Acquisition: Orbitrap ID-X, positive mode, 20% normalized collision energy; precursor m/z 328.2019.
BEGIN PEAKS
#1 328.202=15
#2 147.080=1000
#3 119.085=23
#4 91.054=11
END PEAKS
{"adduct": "[M+H]+", "neutral_mass": "327.1947", "formula": "C19H25N3O2", "fragments": "147.080 C10H11O+", "name": "rac-(1R,2R)-2-{[(4-cyclopropoxyphenyl)methyl]amino}-4-[(1H-pyrazol-1-yl)methyl]cyclopentan-1-ol", "smiles": "OC1CC(Cn2cccn2)CC1NCc1ccc(OC2CC2)cc1"}
